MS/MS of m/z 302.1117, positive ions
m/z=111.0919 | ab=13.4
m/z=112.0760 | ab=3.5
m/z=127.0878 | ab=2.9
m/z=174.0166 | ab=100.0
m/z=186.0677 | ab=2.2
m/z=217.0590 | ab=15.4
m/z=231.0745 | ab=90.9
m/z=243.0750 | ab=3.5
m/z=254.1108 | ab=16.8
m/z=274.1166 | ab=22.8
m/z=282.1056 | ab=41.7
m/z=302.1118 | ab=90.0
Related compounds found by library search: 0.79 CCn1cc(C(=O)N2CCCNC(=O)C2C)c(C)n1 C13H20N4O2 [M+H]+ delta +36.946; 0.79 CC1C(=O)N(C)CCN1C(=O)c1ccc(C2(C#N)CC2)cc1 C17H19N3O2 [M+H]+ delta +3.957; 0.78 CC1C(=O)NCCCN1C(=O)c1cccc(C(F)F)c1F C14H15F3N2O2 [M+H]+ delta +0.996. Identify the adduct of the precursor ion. [M+H]+. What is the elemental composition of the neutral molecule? C13H14F3N3O2. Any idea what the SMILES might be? CC1C(=O)N(C)CCN1C(=O)c1cccnc1C(F)(F)F. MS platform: Bruker timsTOF Pro 2. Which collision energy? 20 eV. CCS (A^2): 160.9.
